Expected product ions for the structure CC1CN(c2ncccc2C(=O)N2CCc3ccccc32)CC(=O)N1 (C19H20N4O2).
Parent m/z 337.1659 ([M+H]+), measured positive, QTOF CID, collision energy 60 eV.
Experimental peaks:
<p m="78.0338" h="55"/>
<p m="91.0543" h="27"/>
<p m="93.0449" h="28"/>
<p m="106.0290" h="31"/>
<p m="108.0448" h="24"/>
<p m="119.0606" h="43"/>
<p m="121.0400" h="58"/>
<p m="131.0606" h="43"/>
<p m="132.0632" h="25"/>
<p m="133.0403" h="25"/>
<p m="133.0765" h="34"/>
<p m="134.0480" h="46"/>
<p m="135.0558" h="61"/>
<p m="145.0764" h="100"/>
<p m="147.0557" h="79"/>
<p m="161.0714" h="45"/>
<p m="163.0863" h="32"/>
<p m="172.0873" h="32"/>
<p m="173.0715" h="44"/>
<p m="190.0976" h="46"/>
Collision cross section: 180.2
